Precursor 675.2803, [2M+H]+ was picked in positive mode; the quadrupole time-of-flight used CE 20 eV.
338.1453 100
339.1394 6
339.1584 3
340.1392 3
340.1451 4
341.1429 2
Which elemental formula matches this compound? C15H20FN5OS
